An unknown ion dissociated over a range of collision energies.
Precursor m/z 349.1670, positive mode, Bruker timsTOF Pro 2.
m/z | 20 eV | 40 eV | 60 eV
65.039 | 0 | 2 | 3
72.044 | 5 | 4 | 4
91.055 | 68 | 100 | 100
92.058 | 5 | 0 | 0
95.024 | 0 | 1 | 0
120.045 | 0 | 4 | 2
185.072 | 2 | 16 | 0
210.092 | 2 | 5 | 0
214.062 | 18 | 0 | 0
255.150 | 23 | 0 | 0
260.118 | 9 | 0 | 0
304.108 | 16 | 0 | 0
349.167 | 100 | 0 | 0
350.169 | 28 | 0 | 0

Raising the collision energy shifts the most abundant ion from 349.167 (C20H21N4O2+) to 91.055 (C7H7+).
1. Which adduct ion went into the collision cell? [M+H]+
2. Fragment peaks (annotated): 304.108 C18H14N3O2+, 214.062 C11H8N3O2+, 185.072 C11H9N2O+, 91.055 C7H7+
3. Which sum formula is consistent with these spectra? C20H20N4O2
4. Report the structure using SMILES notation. CN(C)C(=O)c1ccc(NC(=O)c2cnn(Cc3ccccc3)c2)cc1
